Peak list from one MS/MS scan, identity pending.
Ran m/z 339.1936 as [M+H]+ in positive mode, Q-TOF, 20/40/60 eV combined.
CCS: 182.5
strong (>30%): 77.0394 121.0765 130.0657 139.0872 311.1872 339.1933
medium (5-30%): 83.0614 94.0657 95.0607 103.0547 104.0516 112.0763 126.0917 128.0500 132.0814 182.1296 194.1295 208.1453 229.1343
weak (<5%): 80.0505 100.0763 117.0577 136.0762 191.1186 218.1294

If [M+H]+ is correct, the neutral compound is 339.1936 - 1.0073 = 338.1863 Da.
The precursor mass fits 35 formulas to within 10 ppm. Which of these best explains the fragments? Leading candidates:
C15H23FN6O2 -1.0 ppm, 90%
C18H22N6O +2.4 ppm, 98%
C16H27N4O2P -2.5 ppm, 88%
Best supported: C18H22N6O, mass error +2.4 ppm, RDBE 11.
Main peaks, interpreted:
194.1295 C10H16N3O+, loss of C8H7N3
182.1296 C9H16N3O+, loss of C9H7N3
139.0872 C7H11N2O+, loss of C11H12N4
121.0765 C7H9N2+, loss of C11H14N4O
77.0394 C6H5+, loss of C12H18N6O; phenyl
Putative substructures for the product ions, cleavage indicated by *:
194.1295 *CN1CCOC(Cn2cc(C)cn2)C1
182.1296 *N1CCOC(Cn2cc(C)cn2)C1
121.0765 *CC(*)Cn1cc(C)cn1
77.0394 *c1ccccc1
Everything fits 2-[(4-methyl-1H-pyrazol-1-yl)methyl]-4-[(1-phenyl-1H-1,2,3-triazol-4-yl)methyl]morpholine, C18H22N6O, SMILES Cc1cnn(CC2CN(Cc3cn(-c4ccccc4)nn3)CCO2)c1.
